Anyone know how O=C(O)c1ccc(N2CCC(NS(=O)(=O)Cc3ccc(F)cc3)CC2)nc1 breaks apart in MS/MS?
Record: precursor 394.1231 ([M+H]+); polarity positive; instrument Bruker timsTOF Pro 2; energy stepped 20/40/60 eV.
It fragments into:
|MZ|Relative intensity|
|-----|-----|
|83.0302|6|
|109.0455|100|
|151.0504|15|
|165.0666|5|
|177.0654|4|
|205.0978|14|
|269.1465|2|
|394.1237|45|
Collision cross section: 188.8
